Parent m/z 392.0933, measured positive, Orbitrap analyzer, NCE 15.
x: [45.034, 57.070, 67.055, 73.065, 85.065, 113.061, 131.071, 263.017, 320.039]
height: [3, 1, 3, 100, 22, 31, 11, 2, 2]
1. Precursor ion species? [M+H]+
2. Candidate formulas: C15H14FN7O3S (-0.7 ppm), C16H22ClNO6S (+1.0 ppm), C14H21N3O6S2 (-3.0 ppm), C13H20ClF2NO8 (+3.8 ppm), C11H22NO12P (-5.0 ppm); 77 CHNOPSFCl formulas within 5 ppm
3. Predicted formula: C16H22ClNO6S
4. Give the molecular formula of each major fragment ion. 85.065 C5H9O+; 73.065 C4H9O+; 67.055 C5H7+
5. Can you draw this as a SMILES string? c1cc(Cl)cc(S(=O)(=O)NC(=O)C2CCCOC2)c1OC(C)COC
